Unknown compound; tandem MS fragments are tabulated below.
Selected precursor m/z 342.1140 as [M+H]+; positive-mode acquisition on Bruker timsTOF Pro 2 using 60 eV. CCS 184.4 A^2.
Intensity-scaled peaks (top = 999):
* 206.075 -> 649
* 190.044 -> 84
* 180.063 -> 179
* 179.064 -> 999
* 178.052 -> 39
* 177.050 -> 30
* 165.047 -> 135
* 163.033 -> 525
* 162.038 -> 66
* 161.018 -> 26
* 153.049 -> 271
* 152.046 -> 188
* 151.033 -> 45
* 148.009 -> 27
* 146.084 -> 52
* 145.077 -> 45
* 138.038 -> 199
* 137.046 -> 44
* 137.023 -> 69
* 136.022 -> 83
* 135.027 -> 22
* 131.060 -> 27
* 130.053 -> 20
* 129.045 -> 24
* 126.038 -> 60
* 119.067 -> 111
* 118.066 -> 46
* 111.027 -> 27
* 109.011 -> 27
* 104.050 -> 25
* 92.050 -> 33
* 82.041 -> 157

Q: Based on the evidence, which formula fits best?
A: C15H15N7OS
Q: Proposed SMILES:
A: c1cn2c(C(C)Nc3ncnc4sc(C)c(C)c34)nnc2c(=O)[nH]1
